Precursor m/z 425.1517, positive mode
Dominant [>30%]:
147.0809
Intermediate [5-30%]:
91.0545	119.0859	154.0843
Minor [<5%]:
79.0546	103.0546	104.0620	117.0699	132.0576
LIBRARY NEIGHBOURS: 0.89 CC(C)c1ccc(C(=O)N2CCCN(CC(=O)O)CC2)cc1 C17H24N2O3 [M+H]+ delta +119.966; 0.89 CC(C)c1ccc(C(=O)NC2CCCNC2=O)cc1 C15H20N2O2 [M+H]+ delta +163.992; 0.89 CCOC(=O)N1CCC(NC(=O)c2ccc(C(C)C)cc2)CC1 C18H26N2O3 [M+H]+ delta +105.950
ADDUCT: [M+H]+
FORMULA: C21H23F3N2O2S
FRAGMENTS: 154.0843 C6H11F3N+; 147.0809 C10H11O+; 119.0859 C9H11+; 117.0699 C9H9+; 91.0545 C7H7+
SMILES: CC(C)c1ccc(C(=O)Nc2sccc2C(=O)N2CCCC(C(F)(F)F)C2)cc1
INSTRUMENT: Bruker timsTOF Pro 2
COLLISION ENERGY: 60 eV
CCS: 200.2
